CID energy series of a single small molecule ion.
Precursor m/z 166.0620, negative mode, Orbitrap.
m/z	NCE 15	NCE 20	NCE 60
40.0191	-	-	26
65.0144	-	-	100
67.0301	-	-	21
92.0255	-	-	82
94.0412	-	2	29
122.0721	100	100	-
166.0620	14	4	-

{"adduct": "[M-H]-", "fragments": "122.0721 C6H8N3-; 94.0412 C4H4N3-; 92.0255 C4H2N3-", "formula": "C7H9N3O2", "smiles": "c1ncc(NCC)nc1C(=O)O"}
